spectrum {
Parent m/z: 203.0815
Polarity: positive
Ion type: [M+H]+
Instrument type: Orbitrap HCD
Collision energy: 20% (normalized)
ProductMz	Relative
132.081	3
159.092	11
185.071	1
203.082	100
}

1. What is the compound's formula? C11H10N2O2
2. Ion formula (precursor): C11H11N2O2+
3. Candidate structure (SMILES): Cc1cc(C(=O)O)ccc1-n1cccn1
